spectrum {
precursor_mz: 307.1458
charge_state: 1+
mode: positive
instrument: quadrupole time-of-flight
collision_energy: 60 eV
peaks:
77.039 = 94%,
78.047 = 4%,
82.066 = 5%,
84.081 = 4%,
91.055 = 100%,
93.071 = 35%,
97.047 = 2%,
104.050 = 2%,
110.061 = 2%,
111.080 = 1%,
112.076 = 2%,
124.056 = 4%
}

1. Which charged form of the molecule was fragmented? [M+H]+
2. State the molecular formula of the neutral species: C16H19FN2O3
3. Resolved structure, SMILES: Cc1cccc(NC(=O)C(=O)N2C3CCC2CC(O)C3)c1F
